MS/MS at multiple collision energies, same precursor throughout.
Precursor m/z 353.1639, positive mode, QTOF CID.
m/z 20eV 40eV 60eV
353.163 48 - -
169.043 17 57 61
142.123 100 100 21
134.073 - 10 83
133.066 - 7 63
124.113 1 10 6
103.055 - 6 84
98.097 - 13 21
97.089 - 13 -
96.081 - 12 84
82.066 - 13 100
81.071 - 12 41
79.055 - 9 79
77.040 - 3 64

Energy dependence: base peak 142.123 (C8H16NO+) at low CE -> 82.066 (C5H8N+) at high CE.
Adduct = [M+H]+
Fragments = 169.043 C9H10ClO+; 142.123 C8H16NO+; 133.066 C9H9O+; 124.113 C8H14N+; 103.055 C8H7+; 98.097 C6H12N+; 97.089 C6H11N+; 96.081 C6H10N+
Formula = C18H25ClN2O3
Name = N-[2-(2-chloro-4-methoxyphenyl)ethyl]-2-cyclopropyl-2-methylmorpholine-4-carboxamide
Smiles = COc1ccc(CCNC(=O)N2CCOC(C)(C3CC3)C2)c(Cl)c1
